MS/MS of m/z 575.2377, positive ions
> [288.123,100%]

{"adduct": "[2M+H]+", "formula": "C16H17NO4", "instrument": "Bruker timsTOF Pro 2", "collision_energy": "20 eV", "ccs": "229.1"}
